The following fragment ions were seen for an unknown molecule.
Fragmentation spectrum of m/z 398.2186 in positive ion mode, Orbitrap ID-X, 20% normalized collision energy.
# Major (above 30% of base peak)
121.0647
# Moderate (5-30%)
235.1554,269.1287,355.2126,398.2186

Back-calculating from [M+H]+, 398.2186 - 1.0073 yields a neutral mass of 397.2113 Da.
Note: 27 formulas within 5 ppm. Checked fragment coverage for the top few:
C21H27N5O3 -0.2 ppm, 100%
C21H35NO2S2 +1.0 ppm, 95%
C16H28ClN9O +2.0 ppm, 100%
C15H28N9O2P +2.4 ppm, 100%
C18H28FN5O4 -3.0 ppm, 95%
Tied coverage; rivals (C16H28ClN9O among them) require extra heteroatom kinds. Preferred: C21H27N5O3, -0.2 ppm, RDBE 11.
Subformula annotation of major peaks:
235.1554 C12H19N4O+, loss of C9H9NO2
121.0647 C8H9O+, loss of C13H19N5O2; methoxybenzyl
Fragments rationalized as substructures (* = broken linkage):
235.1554 *N1CCN(C(=O)c2cc3n(n2)CCCC3)CC1
121.0647 *Cc1ccc(OC)cc1
Solution: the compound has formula C21H27N5O3 and SMILES COc1ccc(CNC(=O)N2CCN(C(=O)c3cc4n(n3)CCCC4)CC2)cc1.
